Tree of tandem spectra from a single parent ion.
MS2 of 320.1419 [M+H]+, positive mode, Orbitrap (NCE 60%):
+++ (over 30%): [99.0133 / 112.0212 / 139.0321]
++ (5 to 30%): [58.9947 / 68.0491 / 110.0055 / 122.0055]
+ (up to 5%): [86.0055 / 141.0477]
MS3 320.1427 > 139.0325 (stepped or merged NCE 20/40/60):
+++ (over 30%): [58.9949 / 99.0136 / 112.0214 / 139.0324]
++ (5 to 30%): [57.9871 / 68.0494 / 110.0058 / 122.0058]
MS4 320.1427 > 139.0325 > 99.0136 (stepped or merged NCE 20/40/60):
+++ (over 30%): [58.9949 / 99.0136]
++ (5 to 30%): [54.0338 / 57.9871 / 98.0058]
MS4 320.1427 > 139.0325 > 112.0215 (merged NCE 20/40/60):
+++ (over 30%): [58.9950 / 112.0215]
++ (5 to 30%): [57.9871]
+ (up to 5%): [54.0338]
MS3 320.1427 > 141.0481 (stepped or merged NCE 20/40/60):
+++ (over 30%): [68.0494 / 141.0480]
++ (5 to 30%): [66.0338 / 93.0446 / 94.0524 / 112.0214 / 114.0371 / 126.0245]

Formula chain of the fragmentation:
C16H22N3O2S+ -(C10H15NO2)-> C6H7N2S+ -(C2H2N)-> C4H5NS+
C16H22N3O2S+ -(C10H15NO2)-> C6H7N2S+ -(CHN)-> C5H6NS+
C16H22N3O2S+ -(C10H13NO2)-> C6H9N2S+
Q: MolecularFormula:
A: C16H21N3O2S
Q: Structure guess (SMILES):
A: COc1ccc(CCNCc2cnc(SC)nc2)cc1OC
